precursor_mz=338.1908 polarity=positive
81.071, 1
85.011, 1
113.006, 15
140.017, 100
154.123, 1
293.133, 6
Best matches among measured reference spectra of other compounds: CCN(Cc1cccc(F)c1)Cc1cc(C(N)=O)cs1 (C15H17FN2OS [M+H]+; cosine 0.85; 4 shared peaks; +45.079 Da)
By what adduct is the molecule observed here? [M+H]+
Neutral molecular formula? C17H27N3O2S
Give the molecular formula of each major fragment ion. 293.133 C15H21N2O2S+; 140.017 C6H6NOS+; 113.006 C5H5OS+
Canonical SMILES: CN(C)CC1COC2(CCCC2)CN1Cc1cc(C(N)=O)cs1
MS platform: Bruker timsTOF Pro 2
Collision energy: 40 eV
Collision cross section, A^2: 177.2
